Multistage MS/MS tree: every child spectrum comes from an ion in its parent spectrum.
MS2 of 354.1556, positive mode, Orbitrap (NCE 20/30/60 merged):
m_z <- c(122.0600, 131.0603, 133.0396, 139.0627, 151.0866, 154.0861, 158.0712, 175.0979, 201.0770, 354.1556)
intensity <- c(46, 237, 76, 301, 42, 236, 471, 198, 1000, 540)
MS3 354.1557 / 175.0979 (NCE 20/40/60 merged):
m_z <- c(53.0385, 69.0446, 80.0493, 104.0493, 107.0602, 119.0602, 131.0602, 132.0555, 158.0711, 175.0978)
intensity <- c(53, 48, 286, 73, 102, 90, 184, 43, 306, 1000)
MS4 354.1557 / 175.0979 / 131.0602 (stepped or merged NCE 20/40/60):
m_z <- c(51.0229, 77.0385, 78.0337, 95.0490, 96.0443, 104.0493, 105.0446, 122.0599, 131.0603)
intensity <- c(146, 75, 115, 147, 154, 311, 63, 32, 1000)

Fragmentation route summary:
C18H20N5O3+, minus C9H9NO3 gives C9H11N4+, minus CH4N2 gives C8H7N2+
{"adduct": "[M+H]+", "formula": "C18H19N5O3", "smiles": "COc1ccc(OC)c(NC(=O)NCc2cccnc2-n2ccnc2)c1"}
